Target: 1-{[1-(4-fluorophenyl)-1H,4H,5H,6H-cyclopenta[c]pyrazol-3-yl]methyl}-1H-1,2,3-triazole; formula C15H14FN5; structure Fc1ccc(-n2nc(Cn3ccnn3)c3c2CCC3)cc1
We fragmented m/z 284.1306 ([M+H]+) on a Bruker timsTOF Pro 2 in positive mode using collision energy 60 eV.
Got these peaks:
- >30%: 95.0301; 174.0712; 187.0678
- 5-30%: 92.0491; 122.0410; 135.0494; 185.0659; 186.0721
